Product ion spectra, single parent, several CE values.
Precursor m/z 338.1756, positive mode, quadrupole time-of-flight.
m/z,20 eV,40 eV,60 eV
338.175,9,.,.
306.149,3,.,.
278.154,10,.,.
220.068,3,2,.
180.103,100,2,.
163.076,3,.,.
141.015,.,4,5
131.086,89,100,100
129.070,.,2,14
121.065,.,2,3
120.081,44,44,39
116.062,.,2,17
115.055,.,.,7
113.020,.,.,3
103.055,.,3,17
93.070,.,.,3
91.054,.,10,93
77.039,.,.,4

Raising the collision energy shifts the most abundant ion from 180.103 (C10H14NO2+) to 131.086 (C10H11+).
1. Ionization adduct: [M+H]+
2. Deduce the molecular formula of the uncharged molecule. C21H23NO3
3. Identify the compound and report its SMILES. COC(=O)C(Cc1ccccc1)NC(=O)C1CCCc2ccccc21
4. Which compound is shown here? methyl (2S)-3-phenyl-2-[(1,2,3,4-tetrahydronaphthalen-1-yl)formamido]propanoate
